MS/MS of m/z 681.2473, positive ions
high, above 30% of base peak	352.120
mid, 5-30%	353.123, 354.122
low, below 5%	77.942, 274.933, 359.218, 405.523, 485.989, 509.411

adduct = [2M+Na]+
formula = C18H20ClN3O
instrument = Bruker timsTOF Pro 2
collision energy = 40 eV
ccs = 235.1
